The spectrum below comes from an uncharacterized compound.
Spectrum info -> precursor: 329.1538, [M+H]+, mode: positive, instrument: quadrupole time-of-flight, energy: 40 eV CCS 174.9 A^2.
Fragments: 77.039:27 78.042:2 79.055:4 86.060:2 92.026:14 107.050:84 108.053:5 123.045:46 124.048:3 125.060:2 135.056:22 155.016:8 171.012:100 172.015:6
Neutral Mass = 328.1457
Fragments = 171.012 C7H7O3S+; 107.050 C7H7O+; 77.039 C6H5+
Formula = C15H24N2O4S
Smiles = C(C)N(C)C(=O)C(NS(=O)(=O)c1ccc(OC)cc1)C(C)C
